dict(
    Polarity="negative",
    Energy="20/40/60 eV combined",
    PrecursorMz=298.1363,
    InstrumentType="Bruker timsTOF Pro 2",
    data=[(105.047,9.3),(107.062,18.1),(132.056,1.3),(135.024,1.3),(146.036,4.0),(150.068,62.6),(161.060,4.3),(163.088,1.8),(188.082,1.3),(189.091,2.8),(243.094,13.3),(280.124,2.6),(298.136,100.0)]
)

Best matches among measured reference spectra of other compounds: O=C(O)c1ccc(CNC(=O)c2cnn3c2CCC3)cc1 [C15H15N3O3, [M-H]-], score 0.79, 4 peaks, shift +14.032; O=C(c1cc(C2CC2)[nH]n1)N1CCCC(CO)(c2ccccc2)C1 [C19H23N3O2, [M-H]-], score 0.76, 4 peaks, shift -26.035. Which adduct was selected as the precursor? [M-H]-. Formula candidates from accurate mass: C11H26ClN3O2S (+0.5 ppm), C17H18FN3O (+0.6 ppm), C9H22FN5O3S (+2.8 ppm), C12H24F2NO3P (-8.7 ppm); 26 CHNOPSFCl formulas within 10 ppm. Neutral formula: C17H18FN3O. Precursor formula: C17H17FN3O-. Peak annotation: 243.094 C14H12FN2O-; 161.060 C8H7N3O-; 150.068 C7H8N3O-; 146.036 C7H4N3O-. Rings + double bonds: 10. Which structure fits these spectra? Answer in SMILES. c1(CC2(NC(=O)c3n[nH]c4c3CCC4)CC2)ccc(F)cc1.
